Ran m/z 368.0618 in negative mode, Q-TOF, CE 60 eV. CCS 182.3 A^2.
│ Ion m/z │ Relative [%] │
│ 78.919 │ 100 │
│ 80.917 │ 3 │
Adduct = [M-H]-
Formula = C15H20BrN3O3
Fragments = 78.919 Br-
Diagnostic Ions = 78.919 = bromide
Smiles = c1(Br)cnccc1C(=O)NC1CCN(C(=O)CCOC)CC1
